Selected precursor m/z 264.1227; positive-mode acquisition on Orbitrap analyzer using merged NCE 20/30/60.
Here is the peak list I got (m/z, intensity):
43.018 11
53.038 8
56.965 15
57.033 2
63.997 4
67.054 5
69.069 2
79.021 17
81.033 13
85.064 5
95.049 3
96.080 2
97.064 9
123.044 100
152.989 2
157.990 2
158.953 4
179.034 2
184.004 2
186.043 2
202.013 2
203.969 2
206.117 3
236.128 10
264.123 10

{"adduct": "[M+H-H2O]+", "formula": "C14H19NO5", "groups": "carboxylic acid, amide, furan", "smiles": "Cc1cc(C(=O)NCC2(C(=O)O)CCOCC2)c(C)o1"}
